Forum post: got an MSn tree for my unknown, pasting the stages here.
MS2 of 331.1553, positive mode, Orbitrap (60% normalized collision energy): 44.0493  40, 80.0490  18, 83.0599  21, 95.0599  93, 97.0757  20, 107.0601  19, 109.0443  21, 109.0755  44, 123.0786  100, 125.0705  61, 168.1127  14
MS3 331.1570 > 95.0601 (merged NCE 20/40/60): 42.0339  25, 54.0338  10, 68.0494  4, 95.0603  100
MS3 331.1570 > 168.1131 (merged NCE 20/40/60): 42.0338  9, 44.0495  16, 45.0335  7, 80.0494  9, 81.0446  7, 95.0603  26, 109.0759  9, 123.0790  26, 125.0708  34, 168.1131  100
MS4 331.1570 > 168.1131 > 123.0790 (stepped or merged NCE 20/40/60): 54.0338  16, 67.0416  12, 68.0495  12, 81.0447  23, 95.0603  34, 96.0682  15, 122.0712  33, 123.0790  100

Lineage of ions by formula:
C17H20FN4O2+ -(C12H13FN2O2)-> C5H7N2+
C17H20FN4O2+ -(C9H6FNO)-> C8H14N3O+ -(C2H5O)-> C6H9N3+
1. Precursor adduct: [M+H-H2O]+
2. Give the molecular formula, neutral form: C17H21FN4O3
3. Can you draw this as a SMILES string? Cn1cc(C2CN(C(=O)NCc3ccc(CO)c(F)c3)CCO2)cn1
